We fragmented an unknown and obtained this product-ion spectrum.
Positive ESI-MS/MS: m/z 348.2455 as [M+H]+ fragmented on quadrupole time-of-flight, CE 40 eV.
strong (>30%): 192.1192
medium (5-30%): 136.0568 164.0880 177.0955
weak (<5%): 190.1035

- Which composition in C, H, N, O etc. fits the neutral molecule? C20H30FN3O
- Canonical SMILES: CC(=O)NC1CCC(NC2CCCN(c3ccc(F)cc3C)C2)CC1
- Identify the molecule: N-(4-{[1-(4-fluoro-2-methylphenyl)piperidin-3-yl]amino}cyclohexyl)acetamide
